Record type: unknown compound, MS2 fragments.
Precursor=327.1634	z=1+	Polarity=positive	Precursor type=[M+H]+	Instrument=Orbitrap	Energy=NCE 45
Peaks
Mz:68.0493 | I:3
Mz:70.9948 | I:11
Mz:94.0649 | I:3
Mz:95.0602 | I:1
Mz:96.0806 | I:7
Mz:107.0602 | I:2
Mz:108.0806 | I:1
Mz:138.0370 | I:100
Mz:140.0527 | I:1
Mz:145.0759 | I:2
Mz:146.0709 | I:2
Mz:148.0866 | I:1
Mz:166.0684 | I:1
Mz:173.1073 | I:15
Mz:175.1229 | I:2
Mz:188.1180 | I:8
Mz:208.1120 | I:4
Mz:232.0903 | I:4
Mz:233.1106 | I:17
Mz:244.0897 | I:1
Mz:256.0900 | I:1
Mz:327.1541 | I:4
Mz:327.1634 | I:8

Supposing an [M+H]+ ion, M works out to 327.1634 - 1.0073 = 326.1561 Da.
Formula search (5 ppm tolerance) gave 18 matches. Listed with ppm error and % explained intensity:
C17H24ClFN2O 0.0 ppm, 30%
C8H20F2N10S 0.0 ppm, 98%
C18H22N4S -1.2 ppm, 100%
C15H20F2N4O2 +2.1 ppm, 26%
C15H23FN4OS -4.7 ppm, 97%
Tied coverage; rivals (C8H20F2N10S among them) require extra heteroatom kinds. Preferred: C18H22N4S, -1.2 ppm, RDBE 10.
Main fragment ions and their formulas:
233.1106 C13H17N2S+, loss of C5H6N2
232.0903 C12H14N3S+, loss of C6H9N
188.1180 C11H14N3+, loss of C7H9NS
173.1073 C11H13N2+, loss of C7H10N2S
138.0370 C7H8NS+, loss of C11H15N3
96.0806 C6H10N+, loss of C12H13N3S
94.0649 C6H8N+, loss of C12H15N3S
Thus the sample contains 2-{1-[(2-cyclopropyl-1,3-thiazol-4-yl)methyl]-octahydropyrrolo[2,3-c]pyrrol-5-yl}pyridine (C18H22N4S), drawn as c1ccc(N2CC3CCN(Cc4csc(C5CC5)n4)C3C2)nc1.
